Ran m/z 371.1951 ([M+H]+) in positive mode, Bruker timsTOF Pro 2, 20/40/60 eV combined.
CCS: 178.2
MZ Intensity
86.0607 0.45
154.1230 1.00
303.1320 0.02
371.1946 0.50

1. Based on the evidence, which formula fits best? C19H25F3N2O2
2. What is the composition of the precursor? C19H26F3N2O2+
3. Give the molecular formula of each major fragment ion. 154.1230 C9H16NO+, 86.0607 C4H8NO+
4. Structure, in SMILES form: O=C(Nc1cccc(CCC(F)(F)F)c1)C1COCCN1C1CCCC1
